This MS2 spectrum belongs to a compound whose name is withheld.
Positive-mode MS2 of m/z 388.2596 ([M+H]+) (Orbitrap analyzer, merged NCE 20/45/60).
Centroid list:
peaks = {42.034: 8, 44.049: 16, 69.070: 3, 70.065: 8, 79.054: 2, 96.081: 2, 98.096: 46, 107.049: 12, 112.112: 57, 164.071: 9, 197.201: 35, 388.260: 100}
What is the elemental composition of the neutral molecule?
C22H33N3O3
Functional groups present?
amide; tertiary amine; benzene ring; piperidine
Best-matching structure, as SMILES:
CC1CCN(CC2CCCN(C(=O)CNC(=O)COc3ccccc3)C2)CC1
